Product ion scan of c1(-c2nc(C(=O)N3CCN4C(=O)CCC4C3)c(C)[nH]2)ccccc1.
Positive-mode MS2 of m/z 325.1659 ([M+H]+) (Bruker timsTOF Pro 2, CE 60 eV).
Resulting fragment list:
30-100%: [116.050 / 130.065 / 144.045 / 185.072 [C11H9N2O+]]
5-30%: [77.038 [C6H5+] / 89.039 / 103.054 / 104.049 [C7H6N+] / 140.051 [C10H6N+] / 157.076 [C10H9N2+]]
0-5%: [105.069 / 142.052 [C9H6N2+] / 142.064 [C10H8N+] / 155.061 [C10H7N2+]]
CCS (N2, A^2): 174.8
